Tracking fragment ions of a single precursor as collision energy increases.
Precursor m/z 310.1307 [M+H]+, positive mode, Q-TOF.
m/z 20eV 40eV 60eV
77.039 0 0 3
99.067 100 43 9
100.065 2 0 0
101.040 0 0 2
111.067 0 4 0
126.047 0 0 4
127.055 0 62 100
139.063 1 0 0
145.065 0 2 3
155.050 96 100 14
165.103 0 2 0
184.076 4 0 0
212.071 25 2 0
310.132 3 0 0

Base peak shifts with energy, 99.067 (C3H7N4+) first, then 127.055 (C10H7+) at the top of the ramp.
1. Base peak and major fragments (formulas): 212.071 C13H10NO2+; 155.050 C11H7O+; 127.055 C10H7+; 99.067 C3H7N4+
2. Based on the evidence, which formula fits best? C16H15N5O2
3. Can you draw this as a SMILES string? Cc1nc(NC(=O)CNC(=O)c2ccc3ccccc3c2)n[nH]1
